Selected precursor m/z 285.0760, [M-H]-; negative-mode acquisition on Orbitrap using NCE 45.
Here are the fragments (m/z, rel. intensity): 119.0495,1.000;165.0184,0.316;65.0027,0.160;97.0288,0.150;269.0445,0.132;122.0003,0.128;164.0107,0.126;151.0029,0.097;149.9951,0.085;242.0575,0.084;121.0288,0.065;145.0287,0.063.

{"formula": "C16H14O5", "groups": "ketone; phenol; methoxy; benzene ring", "name": "Helichrysetin", "smiles": "COc1cc(O)cc(O)c1C(=O)C=Cc1ccc(O)cc1", "reported_from": "Alpinia roxburghii, Alpinia blepharocalyx, Alpinia katsumadae, Alpinia hainanensis"}
